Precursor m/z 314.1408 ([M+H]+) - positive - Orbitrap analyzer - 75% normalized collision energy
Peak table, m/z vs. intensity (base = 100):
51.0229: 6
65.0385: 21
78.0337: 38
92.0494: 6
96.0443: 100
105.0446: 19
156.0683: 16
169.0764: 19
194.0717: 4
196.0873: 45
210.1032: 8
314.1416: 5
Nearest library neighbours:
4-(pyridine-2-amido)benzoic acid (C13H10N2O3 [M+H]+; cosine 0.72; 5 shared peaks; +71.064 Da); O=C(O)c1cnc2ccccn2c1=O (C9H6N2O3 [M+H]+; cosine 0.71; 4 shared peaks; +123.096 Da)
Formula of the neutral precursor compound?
C19H15N5
Interpreted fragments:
196.0873 C12H10N3+, 194.0717 C12H8N3+, 78.0337 C5H4N+
Rings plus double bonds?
15
Detected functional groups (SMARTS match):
pyridine, pyrimidine
Tentative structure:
c1ccc(-c2nc3c(c(-n4ccc5cnccc54)n2)CCC3)nc1
